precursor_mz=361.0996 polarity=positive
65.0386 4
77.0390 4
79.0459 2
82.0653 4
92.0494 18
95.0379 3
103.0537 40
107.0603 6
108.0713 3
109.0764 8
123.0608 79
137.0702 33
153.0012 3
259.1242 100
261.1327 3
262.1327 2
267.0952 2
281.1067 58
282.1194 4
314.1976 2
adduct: [M+Na]+
candidate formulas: C16H19FN2O3S (+1.0 ppm), C9H19FN8OS2 (-1.0 ppm), C14H16F2N6S (-6.3 ppm), C13H23O8P (-7.9 ppm), C14H18F4N2OS (+8.2 ppm); 80 CHNOPSFCl formulas within 10 ppm
formula: C16H19FN2O3S
diagnostic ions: 77.0390 = phenyl
smiles: COc1cc(NC(C)c2ccccc2F)ccc1NS(C)(=O)=O
name: N-(4-{[1-(2-fluorophenyl)ethyl]amino}-2-methoxyphenyl)methanesulfonamide
instrument: Bruker timsTOF Pro 2
collision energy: stepped 20/40/60 eV
ccs: 173.5
